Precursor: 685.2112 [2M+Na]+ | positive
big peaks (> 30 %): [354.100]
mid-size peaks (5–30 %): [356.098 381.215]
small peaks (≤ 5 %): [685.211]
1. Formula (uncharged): C15H17N5O2S
2. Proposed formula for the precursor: C30H34N10NaO4S2+
3. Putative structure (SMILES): CCCc1cc(NC(=O)c2cnc3sc(C)c(C)n3c2=O)n[nH]1
4. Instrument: Bruker timsTOF Pro 2
5. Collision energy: 20/40/60 eV combined
6. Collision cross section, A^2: 282.4
